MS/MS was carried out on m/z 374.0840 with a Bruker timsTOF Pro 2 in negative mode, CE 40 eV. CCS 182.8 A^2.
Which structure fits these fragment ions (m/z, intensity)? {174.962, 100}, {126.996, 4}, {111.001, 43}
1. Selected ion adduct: [M-H]-
2. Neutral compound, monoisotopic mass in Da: 375.0907
3. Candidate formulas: C16H22ClNO5S (+1.5 ppm), C23H10FN5 (-2.0 ppm), C14H13N7O6 (-3.9 ppm), C15H11F2N7O3 (+5.7 ppm), C13H26ClNO5S2 (-7.5 ppm); 128 CHNOPSFCl formulas within 10 ppm
4. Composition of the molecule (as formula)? C16H22ClNO5S
5. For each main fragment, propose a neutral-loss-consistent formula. 174.962 C6H4ClO2S-; 111.001 C6H4Cl-
6. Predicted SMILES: O=C(CCS(=O)(=O)c1cccc(Cl)c1)NCC1(CO)CCOCC1
